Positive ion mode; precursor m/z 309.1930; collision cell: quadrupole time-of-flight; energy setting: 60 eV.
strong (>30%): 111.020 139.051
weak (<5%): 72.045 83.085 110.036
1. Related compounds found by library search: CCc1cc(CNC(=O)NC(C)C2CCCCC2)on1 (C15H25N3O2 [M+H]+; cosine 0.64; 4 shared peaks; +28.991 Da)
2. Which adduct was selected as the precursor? [M+H]+
3. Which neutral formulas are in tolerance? C13H29N2O4P (-2.5 ppm), C15H24N4O3 (+2.9 ppm), C15H24F4N2 (-6.0 ppm); 14 CHNOPSFCl formulas within 10 ppm
4. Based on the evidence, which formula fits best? C15H24N4O3
5. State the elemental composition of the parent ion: C15H25N4O3+
6. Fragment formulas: 139.051 C6H7N2O2+, 111.020 C4H3N2O2+
7. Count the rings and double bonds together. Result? 6
8. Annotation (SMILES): C1CCCCC1NC(=O)CCNC(=O)c1cc(OCC)[nH]n1
